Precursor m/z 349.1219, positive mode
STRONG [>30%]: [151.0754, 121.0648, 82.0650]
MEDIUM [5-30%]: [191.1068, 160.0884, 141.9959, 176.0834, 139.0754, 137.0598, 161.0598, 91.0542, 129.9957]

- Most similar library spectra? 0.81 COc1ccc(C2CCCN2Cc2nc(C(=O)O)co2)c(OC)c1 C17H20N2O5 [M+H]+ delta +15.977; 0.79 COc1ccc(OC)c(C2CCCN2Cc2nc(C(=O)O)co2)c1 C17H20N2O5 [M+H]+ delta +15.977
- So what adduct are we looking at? [M+H]+
- Which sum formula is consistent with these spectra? C17H20N2O4S
- Which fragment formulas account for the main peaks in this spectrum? 191.1068 C12H15O2+; 176.0834 C11H12O2+; 160.0884 C11H12O+; 151.0754 C9H11O2+; 141.9959 C5H4NO2S+; 139.0754 C8H11O2+; 121.0648 C8H9O+; 82.0650 C5H8N+
- Which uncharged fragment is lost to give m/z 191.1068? C5H6N2O2S
- Give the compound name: 2-{[2-(2,4-dimethoxyphenyl)pyrrolidin-1-yl]methyl}-1,3-thiazole-4-carboxylic acid
- Assigned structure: O(C)c1ccc(C2CCCN2Cc2nc(C(=O)O)cs2)c(OC)c1
- MS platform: Orbitrap ID-X
- Energy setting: 60% (normalized)
